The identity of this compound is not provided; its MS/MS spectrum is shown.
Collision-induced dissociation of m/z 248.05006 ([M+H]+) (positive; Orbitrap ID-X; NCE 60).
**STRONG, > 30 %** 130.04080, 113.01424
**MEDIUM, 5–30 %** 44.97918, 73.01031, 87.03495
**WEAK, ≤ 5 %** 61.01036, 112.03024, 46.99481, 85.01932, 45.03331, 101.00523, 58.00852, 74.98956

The [M+H]+ assignment implies a neutral mass of 248.05006 - 1.0073 = 247.0428 Da.
Formula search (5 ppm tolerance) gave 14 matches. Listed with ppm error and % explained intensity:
C8H10FN3O3S +0.4 ppm, 100%
C6H4F3N7O -0.6 ppm, 81%
C9H14NO3PS -1.7 ppm, 90%
C16H6FNO -2.3 ppm, 57%
C5H11F2N3O4S -4.2 ppm, 27%
Of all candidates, C8H10FN3O3S explains the product ions best (+0.4 ppm, RDBE 5).
Fragment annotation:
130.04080 C4H5FN3O+, loss of C4H6O2S
113.01424 C4H2FN2O+, loss of C4H9NO2S
112.03024 C4H3FN3+, loss of C4H8O3S
87.03495 C3H4FN2+, loss of C5H7NO3S
73.01031 C3H5S+, loss of C5H6FN3O3
61.01036 C2H5S+, loss of C6H6FN3O3
46.99481 CH3S+, loss of C7H8FN3O3
44.97918 CHS+, loss of C7H10FN3O3
Fragment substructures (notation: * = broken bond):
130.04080 *n1cc(F)c(N)nc1=O
113.01424 *c1nc(=O)n(*)cc1F
The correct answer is Emtricitabine, C8H10FN3O3S, SMILES Nc1nc(=O)n(C2CSC(CO)O2)cc1F.
